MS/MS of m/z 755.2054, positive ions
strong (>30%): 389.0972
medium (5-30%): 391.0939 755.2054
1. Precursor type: [2M+Na]+
2. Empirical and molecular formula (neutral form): C17H22N2O3S2
3. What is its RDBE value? 8
4. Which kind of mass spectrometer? Bruker timsTOF Pro 2
5. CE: 20 eV
6. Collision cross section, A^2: 280.1
